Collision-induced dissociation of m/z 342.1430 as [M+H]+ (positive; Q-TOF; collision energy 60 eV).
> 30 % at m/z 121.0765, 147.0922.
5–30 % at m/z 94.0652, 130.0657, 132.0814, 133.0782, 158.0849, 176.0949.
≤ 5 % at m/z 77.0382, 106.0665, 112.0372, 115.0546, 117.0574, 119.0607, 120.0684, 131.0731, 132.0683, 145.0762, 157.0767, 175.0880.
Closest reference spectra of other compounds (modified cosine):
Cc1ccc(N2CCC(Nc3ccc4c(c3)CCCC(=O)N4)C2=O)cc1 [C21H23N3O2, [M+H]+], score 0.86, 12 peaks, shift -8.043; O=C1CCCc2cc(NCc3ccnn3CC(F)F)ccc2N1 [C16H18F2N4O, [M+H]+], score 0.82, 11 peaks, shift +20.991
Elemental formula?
C16H18F3N3O2
Functional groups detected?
lactam, aniline nitrogen, benzene ring, trifluoromethyl
Identify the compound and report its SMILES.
C1(=O)C(Nc2ccc3c(c2)CCCC(=O)N3)CCN1CC(F)(F)F
